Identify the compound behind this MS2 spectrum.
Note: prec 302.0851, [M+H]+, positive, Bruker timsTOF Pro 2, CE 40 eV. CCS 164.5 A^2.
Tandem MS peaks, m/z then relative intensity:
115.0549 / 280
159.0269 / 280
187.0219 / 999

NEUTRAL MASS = 301.0773
PRECURSOR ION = C16H16NO3S+
FORMULA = C16H15NO3S
RDBE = 10
SMILES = O=C(O)C1CCN(C(=O)c2sccc2-c2ccccc2)C1
